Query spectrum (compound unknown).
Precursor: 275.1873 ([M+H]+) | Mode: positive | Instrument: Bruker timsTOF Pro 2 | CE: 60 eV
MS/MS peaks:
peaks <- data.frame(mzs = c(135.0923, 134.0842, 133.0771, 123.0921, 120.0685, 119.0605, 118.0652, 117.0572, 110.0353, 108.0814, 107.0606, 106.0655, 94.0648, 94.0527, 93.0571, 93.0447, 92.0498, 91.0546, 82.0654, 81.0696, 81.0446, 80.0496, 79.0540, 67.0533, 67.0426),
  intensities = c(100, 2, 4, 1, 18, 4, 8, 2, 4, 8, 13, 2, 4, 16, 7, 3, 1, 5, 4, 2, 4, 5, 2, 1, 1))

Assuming [M+H]+, what neutral mass results? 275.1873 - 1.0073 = 274.1800 Da.
Tolerance 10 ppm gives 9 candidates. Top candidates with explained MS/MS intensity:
C12H23FN4O2 -1.8 ppm, 28%
C15H22N4O +2.4 ppm, 100%
C8H19FN10 +8.0 ppm, 91%
The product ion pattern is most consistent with C15H22N4O (mass error +2.4 ppm, RDBE 7).
Subformula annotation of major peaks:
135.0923 C8H11N2+, loss of C7H12N2O
120.0685 C7H8N2+, loss of C8H15N2O
108.0814 C7H10N+, loss of C8H13N3O
107.0606 C6H7N2+, loss of C9H16N2O
94.0527 C5H6N2+, loss of C10H17N2O
This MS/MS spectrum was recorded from c12nc(CNC(=O)N(CC=C)CC=C)cn1CCCC2, which has the formula C15H22N4O.
